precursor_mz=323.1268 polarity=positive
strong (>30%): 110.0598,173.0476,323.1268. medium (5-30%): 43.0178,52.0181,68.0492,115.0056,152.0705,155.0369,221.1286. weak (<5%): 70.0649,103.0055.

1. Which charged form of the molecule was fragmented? [M+H]+
2. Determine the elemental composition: C15H19ClN4O2
3. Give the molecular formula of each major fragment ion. 221.1286 C12H17N2O2+, 155.0369 C7H8ClN2+, 152.0705 C8H10NO2+, 115.0056 C4H4ClN2+, 110.0598 C6H8NO+, 68.0492 C4H6N+, 52.0181 C3H2N+, 43.0178 C2H3O+
4. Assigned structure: Cc1noc(C)c1CCC(=O)N1CC(Cn2cc(Cl)cn2)C1
5. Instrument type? Orbitrap ID-X, MSn scans merged into one pseudo-MS2
6. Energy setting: stepped or merged NCE 20/40/45/60
